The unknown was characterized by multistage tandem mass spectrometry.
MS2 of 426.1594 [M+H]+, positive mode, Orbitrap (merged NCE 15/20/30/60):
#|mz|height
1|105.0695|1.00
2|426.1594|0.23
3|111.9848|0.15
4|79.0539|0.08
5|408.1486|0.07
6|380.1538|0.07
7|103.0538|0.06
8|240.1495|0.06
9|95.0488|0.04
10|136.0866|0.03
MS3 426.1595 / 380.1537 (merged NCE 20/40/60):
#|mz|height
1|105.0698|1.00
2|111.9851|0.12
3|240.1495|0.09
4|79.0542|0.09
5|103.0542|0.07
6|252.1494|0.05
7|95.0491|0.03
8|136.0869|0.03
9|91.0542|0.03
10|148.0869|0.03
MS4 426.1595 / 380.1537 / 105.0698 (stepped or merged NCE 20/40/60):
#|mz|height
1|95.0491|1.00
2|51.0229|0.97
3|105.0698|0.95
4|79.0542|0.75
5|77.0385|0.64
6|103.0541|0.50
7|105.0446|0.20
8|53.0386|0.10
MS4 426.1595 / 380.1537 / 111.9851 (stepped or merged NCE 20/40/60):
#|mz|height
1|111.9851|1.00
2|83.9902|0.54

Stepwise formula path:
C21H24N5O3S+, minus CH2O2 gives C20H22N5OS+, minus C12H13N5OS gives C8H9+
C21H24N5O3S+, minus CH2O2 gives C20H22N5OS+, minus C16H20N4 gives C4H2NOS+
Formula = C21H23N5O3S
Name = 4-{[1-(2-phenylethyl)-1H-1,2,3-triazol-4-yl]methyl}-1-(1,3-thiazole-5-carbonyl)piperidine-4-carboxylic acid
Smiles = O=C(c1cncs1)N1CCC(Cc2cn(CCc3ccccc3)nn2)(C(=O)O)CC1
